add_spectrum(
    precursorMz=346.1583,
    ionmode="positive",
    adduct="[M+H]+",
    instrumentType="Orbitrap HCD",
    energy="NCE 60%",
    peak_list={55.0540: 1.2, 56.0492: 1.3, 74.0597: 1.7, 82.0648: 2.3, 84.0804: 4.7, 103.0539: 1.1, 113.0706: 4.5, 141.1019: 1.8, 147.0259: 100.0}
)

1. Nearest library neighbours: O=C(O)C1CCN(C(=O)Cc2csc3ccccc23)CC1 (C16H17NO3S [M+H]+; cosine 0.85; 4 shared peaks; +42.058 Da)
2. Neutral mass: 345.1511
3. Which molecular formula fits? C18H23N3O2S
4. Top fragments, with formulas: 147.0259 C9H7S+, 113.0706 C5H9N2O+, 84.0804 C5H10N+
5. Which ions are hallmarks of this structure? 84.0804 = tetrahydropyridinium (piperidine type)
6. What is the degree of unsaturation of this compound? 9
7. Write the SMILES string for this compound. CC(=O)N(C)C1CCN(C(=O)NCc2csc3ccccc23)CC1
8. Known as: N-[(1-benzothiophen-3-yl)methyl]-4-(N-methylacetamido)piperidine-1-carboxamide
